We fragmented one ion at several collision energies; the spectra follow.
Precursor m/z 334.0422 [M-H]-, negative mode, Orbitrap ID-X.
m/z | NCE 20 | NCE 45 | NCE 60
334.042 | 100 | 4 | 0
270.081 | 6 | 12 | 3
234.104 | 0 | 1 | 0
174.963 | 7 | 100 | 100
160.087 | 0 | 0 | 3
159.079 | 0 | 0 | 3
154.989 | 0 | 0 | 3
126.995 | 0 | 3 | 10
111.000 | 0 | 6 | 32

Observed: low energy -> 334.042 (C15H13ClN3O2S-) base peak; high energy -> 174.963 (C6H4ClO2S-) base peak.
{"fragments": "174.963 C6H4ClO2S-; 111.000 C6H4Cl-", "formula": "C15H14ClN3O2S", "smiles": "Cc1cc2nc(NS(=O)(=O)c3ccc(Cl)cc3)[nH]c2cc1C"}
